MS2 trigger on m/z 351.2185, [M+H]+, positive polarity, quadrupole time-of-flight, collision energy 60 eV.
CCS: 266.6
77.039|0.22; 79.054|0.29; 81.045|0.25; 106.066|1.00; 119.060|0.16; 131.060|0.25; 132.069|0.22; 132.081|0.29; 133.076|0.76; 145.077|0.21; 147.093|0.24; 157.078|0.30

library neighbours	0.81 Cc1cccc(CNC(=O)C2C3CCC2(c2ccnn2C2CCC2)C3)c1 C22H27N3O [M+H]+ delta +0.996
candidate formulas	C21H26N4O (+1.6 ppm), C21H34S2 (+2.9 ppm), C20H31ClN2O (-3.6 ppm), C18H36ClO2P (-8.3 ppm); 28 CHNOPSFCl formulas within 10 ppm
formula	C21H26N4O
groups	amide; pyridine; pyrazole
smiles	Cc1cccc(CNC(=O)C2C3CCC2(c2ccnn2C2CCC2)C3)n1
